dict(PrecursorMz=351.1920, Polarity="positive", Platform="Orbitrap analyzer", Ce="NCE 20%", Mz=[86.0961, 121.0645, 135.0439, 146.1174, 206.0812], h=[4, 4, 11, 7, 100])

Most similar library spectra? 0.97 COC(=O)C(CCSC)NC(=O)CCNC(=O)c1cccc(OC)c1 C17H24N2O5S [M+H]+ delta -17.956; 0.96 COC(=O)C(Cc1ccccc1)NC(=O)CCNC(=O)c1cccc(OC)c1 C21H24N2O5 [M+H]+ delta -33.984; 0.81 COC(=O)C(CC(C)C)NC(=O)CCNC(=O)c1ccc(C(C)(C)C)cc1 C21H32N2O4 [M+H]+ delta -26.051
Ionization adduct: [M+H]+
Formula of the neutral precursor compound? C18H26N2O5
Peak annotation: 206.0812 C11H12NO3+; 146.1174 C7H16NO2+; 135.0439 C8H7O2+
Compute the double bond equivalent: 7
Proposed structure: COC(=O)C(CC(C)C)NC(=O)CCNC(=O)c1cccc(OC)c1
Common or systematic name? methyl N-)(3-methoxyphenyl)carbonyl(-beta-alanylleucinate
